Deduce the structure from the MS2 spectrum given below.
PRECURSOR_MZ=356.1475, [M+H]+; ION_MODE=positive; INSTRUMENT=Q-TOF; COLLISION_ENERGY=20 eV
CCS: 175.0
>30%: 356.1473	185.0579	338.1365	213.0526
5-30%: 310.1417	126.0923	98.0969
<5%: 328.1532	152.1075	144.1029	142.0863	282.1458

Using [M+H]+, the arithmetic 356.1475 - 1.0073 gives 355.1402 Da for M.
Candidate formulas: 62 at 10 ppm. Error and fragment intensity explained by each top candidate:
C13H26NO8P +1.7 ppm, 100%
C18H20F3NO3 +2.0 ppm, 100%
C16H17N7O3 +2.6 ppm, 100%
Equal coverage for C18H20F3NO3 and C16H17N7O3 in the MS/MS; the formula we report is C18H20F3NO3 (+2.0 ppm, RDBE 8).
My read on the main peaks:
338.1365 C18H19F3NO2+, loss of water (H2O)
310.1417 C17H19F3NO+, loss of formic acid (or H2O + CO) (CH2O2)
213.0526 C11H8F3O+, loss of C7H13NO2
185.0579 C10H8F3+, loss of C8H13NO3
126.0923 C7H12NO+, loss of C11H9F3O2
98.0969 C6H12N+, loss of C12H9F3O3
The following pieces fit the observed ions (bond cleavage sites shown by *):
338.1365 *C(=O)C1CC(C)CN(C(=O)C2(c3cccc(C(F)(F)F)c3)CC2)C1
310.1417 *C1CC(C)CN(C(=O)C2(c3cccc(C(F)(F)F)c3)CC2)C1
213.0526 *C(=O)C1(c2cccc(C(F)(F)F)c2)CC1
185.0579 *C1(c2cccc(C(F)(F)F)c2)CC1
Everything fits CC1CC(C(=O)O)CN(C(=O)C2(c3cccc(C(F)(F)F)c3)CC2)C1, a C18H20F3NO3 molecule.
